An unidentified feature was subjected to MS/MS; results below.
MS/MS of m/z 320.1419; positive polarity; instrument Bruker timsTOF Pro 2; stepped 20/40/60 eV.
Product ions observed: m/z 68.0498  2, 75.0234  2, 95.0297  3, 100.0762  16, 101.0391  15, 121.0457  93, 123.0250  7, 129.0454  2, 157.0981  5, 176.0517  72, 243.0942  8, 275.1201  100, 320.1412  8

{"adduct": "[M+H]+", "formula": "C16H18FN3O3", "smiles": "COC1CC(C(N)=O)N(Cc2ncc(-c3cccc(F)c3)o2)C1", "name": "(2S,4S)-1-{[5-(3-fluorophenyl)-1,3-oxazol-2-yl]methyl}-4-methoxypyrrolidine-2-carboxamide"}
